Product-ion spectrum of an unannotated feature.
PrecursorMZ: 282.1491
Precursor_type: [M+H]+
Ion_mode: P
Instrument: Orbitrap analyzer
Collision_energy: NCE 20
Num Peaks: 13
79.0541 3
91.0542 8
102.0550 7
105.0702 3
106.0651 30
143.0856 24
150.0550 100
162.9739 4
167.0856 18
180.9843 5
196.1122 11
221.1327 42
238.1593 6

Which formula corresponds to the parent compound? C18H19NO2
Structure, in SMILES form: CC(C)C1NC(=O)OC1(c1ccccc1)c1ccccc1
